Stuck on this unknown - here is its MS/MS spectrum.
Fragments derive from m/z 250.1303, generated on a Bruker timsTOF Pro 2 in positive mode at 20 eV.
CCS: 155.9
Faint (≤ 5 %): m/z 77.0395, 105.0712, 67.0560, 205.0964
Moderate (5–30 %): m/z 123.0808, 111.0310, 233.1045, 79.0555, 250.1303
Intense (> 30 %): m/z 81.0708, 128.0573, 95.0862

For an [M+H]+ ion, the uncharged species has mass 250.1303 - 1.0073 = 249.1230 Da.
There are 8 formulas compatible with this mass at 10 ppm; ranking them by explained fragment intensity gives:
C11H15N5O2 +1.8 ppm, 100%
C9H20N3O3P -4.8 ppm, 98%
C8H16FN5O3 -2.8 ppm, 92%
C10H20ClN3O2 -5.5 ppm, 85%
Record: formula C11H15N5O2; mass accuracy +1.8 ppm; RDBE 7; chosen by fragment support.
Observed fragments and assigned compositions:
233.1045 C11H13N4O2+, loss of ammonia (H3N)
128.0573 C3H6N5O+, loss of C8H10O
123.0808 C8H11O+, loss of C3H5N5O
111.0310 C3H3N4O+, loss of C8H13NO
95.0862 C7H11+, loss of C4H5N5O2
81.0708 C6H9+, loss of C5H7N5O2
79.0555 C6H7+, loss of C5H9N5O2
Assign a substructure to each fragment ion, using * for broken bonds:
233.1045 *C(=O)c1[nH]nnc1NC(=O)CC1C=CCCC1
128.0573 *Nc1nn[nH]c1C(N)=O
123.0808 *C(=O)CC1C=CCCC1
111.0310 *c1nn[nH]c1C(N)=O
Taken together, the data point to C(C(=O)Nc1nn[nH]c1C(N)=O)C1C=CCCC1 (C11H15N5O2).
